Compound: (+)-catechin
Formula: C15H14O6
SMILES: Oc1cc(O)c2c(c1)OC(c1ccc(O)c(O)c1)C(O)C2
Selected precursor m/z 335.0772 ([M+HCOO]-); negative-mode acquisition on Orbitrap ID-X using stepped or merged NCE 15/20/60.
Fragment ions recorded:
<mz>289.071 245.081 137.024 125.023 123.044 109.029 97.029 57.034</mz>
<relInt>100 9 4 4 13 13 4 4</relInt>
